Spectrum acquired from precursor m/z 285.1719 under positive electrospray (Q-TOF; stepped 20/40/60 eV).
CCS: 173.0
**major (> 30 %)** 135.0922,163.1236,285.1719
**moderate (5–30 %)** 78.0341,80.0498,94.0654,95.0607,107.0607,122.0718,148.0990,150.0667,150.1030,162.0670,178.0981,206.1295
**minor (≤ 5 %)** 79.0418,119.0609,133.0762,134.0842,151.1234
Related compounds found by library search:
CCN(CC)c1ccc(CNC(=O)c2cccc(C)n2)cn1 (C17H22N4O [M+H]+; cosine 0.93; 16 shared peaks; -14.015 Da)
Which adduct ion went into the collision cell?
[M+H]+
Neutral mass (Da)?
284.1637
Top-ranked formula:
C16H20N4O
Assign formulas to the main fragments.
163.1236 C10H15N2+; 150.1030 C8H12N3+; 135.0922 C8H11N2+
Identified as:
N-{[6-(diethylamino)pyridin-3-yl]methyl}pyridine-2-carboxamide
Proposed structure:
CCN(CC)c1ccc(CNC(=O)c2ccccn2)cn1
